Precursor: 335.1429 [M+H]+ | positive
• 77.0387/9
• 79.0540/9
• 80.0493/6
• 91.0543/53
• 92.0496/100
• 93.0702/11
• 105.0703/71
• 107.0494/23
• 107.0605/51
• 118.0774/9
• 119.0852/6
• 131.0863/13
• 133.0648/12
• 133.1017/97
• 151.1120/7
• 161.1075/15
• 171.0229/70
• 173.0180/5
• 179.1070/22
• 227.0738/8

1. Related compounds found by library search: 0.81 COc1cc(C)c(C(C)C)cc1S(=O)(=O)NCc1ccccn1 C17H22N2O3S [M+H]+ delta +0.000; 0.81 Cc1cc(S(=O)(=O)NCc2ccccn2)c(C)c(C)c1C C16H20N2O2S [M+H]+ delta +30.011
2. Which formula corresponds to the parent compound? C17H22N2O3S
3. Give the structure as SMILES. COc1ccc(S(=O)(=O)NCc2ccccn2)cc1C(C)(C)C
4. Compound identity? 3-tert-butyl-4-methoxy-N-[(pyridin-2-yl)methyl]benzene-1-sulfonamide
5. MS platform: Bruker timsTOF Pro 2
6. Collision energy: 40 eV
7. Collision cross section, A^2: 184.3
